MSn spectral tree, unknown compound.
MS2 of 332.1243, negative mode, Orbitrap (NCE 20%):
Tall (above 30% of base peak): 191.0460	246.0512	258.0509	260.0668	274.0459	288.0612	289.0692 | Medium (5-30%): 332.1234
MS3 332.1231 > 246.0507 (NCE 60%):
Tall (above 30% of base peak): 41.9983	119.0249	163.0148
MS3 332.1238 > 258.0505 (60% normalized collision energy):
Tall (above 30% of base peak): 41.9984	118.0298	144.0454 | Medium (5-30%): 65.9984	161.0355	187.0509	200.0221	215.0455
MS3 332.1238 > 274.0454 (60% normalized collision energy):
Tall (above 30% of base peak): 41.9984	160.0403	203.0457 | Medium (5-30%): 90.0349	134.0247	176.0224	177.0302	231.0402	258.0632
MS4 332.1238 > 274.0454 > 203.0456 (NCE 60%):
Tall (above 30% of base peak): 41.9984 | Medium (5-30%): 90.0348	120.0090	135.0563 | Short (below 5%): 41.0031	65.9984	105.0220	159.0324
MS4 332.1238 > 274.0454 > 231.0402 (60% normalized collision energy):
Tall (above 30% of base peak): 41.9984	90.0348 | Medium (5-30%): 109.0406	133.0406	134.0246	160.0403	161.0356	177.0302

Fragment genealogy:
C16H18N3O5- -(C5H10O)-> C11H8N3O4-
C16H18N3O5- -(C4H10O)-> C12H8N3O4-
C16H18N3O5- -(C4H10)-> C12H8N3O5- -(C2HNO2)-> C10H7N2O3-
C16H18N3O5- -(C4H10)-> C12H8N3O5- -(CHNO)-> C11H7N2O4-
ADDUCT	[M-H]-
FORMULA	C16H19N3O5
CLASS	Pyrimidines and pyrimidine derivatives
SMILES	COC1=Cc2c(nc3n(c2=O)C(C)C(=O)NC3(O)C(C)C)OC=C1
